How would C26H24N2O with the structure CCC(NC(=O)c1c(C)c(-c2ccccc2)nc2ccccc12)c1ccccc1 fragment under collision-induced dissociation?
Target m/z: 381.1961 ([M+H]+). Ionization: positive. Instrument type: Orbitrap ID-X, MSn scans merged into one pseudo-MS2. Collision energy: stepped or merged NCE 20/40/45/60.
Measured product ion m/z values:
strong (>30%): 381.1964 263.1181 218.0967 217.0888 216.0810 189.0700
medium (5-30%): 246.0916 220.1123 190.0652 187.0544 142.0652 115.0542
